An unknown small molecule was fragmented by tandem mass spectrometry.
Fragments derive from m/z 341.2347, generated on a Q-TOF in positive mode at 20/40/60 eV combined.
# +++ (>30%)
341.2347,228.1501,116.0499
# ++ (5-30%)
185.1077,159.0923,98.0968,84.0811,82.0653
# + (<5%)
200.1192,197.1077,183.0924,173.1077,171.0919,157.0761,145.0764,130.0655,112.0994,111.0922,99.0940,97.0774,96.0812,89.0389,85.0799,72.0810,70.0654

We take [M+H]+, so the intact neutral weighs 341.2347 - 1.0073 = 340.2274 Da.
10 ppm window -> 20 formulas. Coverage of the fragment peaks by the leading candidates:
C20H28N4O +3.3 ppm, 97%
C10H26F2N10O +4.4 ppm, 60%
C12H32N6O3S +5.2 ppm, 43%
C13H25FN10 +7.8 ppm, 83%
Record: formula C20H28N4O; mass accuracy +3.3 ppm; RDBE 9; chosen by fragment support.
Formulas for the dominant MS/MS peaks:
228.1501 C14H18N3+, loss of C6H11NO
185.1077 C12H13N2+, loss of C8H16N2O
159.0923 C10H11N2+, loss of C10H18N2O
116.0499 C8H6N+, loss of C12H23N3O
98.0968 C6H12N+, loss of C14H17N3O
84.0811 C5H10N+, loss of C15H19N3O; tetrahydropyridinium (piperidine type)
82.0653 C5H8N+, loss of C15H21N3O
Fragment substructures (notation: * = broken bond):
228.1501 *CN1CCCN(Cc2ccc(C#N)cc2)CC1
116.0499 *Cc1ccc(C#N)cc1
84.0811 *N1CCCCC1
82.0653 *N1CCCCC1
Taken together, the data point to 4-({4-[2-oxo-2-(piperidin-1-yl)ethyl]-1,4-diazepan-1-yl}methyl)benzonitrile (C20H28N4O; N#Cc1ccc(CN2CCCN(CC(=O)N3CCCCC3)CC2)cc1).
